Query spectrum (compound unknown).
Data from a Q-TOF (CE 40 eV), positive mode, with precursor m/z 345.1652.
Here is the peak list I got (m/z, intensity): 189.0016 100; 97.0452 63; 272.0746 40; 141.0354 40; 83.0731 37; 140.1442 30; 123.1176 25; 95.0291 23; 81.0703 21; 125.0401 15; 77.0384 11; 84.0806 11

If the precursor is [M+H]+, then M = 345.1652 - 1.0073 = 344.1579 Da.
Filtering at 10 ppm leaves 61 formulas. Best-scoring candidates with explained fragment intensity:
C16H23ClF2N4 0.0 ppm, 100%
C14H19F3N6O +2.0 ppm, 81%
C16H25FN2O3S +2.7 ppm, 100%
C12H24N8S2 +4.0 ppm, 76%
C19H24N2O2S +6.0 ppm, 85%
Tie-break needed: C16H25FN2O3S = C16H23ClF2N4 on fragment coverage. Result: C16H25FN2O3S (+2.7 ppm, RDBE 5).
Peak-by-peak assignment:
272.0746 C12H15FNO3S+, loss of C4H11N
189.0016 C7H6FO3S+, loss of C9H20N2
140.1442 C9H18N+, loss of C7H8FNO3S
123.1176 C9H15+, loss of C7H11FN2O3S
97.0452 C6H6F+, loss of C10H20N2O3S
95.0291 C6H4F+, loss of C10H22N2O3S
83.0731 C5H9N+, loss of C11H17FNO3S
The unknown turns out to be 5-fluoro-2-methoxy-N-(2,2,6,6-tetramethylpiperidin-4-yl)benzene-1-sulfonamide; its formula is C16H25FN2O3S and its SMILES is COc1ccc(F)cc1S(=O)(=O)NC1CC(C)(C)NC(C)(C)C1.
